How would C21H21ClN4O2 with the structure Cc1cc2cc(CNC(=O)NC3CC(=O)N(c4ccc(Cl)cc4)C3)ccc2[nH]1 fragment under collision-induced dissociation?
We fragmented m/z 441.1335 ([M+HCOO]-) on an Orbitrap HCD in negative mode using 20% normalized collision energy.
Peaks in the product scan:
|m/z|height [%]|
|---|---|
|395.1271|100|
|192.0212|31|
|44.9976|10|
|252.0535|6|
